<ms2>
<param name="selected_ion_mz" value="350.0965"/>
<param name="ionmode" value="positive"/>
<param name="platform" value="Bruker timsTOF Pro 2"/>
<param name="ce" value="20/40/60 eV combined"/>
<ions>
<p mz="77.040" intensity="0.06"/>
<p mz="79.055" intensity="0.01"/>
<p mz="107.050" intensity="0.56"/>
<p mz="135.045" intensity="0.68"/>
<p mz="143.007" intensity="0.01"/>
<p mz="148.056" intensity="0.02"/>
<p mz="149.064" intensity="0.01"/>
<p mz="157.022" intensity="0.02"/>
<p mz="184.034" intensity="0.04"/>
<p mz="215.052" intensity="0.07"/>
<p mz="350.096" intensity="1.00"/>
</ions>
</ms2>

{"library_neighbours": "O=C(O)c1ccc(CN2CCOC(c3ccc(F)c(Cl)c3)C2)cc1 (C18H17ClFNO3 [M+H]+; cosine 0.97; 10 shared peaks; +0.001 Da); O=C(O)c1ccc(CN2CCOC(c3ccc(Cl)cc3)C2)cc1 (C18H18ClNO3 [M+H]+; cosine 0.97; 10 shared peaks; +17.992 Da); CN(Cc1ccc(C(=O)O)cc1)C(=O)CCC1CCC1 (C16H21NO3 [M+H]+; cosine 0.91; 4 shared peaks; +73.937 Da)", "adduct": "[M+H]+", "neutral_mass": "349.0881", "candidate_formulas": "C18H17ClFNO3 (+3.2 ppm), C11H25ClNO5PS (+3.6 ppm), C10H14F2N7O3P (+8.1 ppm), C8H21ClFN7OS2 (-8.4 ppm), C12H20N3O5PS (+8.9 ppm); 100 CHNOPSFCl formulas within 10 ppm", "formula": "C18H17ClFNO3", "smiles": "O=C(O)c1ccc(CN2CCOC(c3ccc(F)cc3Cl)C2)cc1"}
